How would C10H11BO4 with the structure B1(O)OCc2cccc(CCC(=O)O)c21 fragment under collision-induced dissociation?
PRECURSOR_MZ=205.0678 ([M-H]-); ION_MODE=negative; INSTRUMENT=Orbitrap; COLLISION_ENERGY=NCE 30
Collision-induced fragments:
42.9993 133 BO2-
159.0622 60 C9H8BO2-
161.0778 999 C9H10BO2-
187.0571 75 C10H8BO3-
205.0675 91 C10H10BO4-
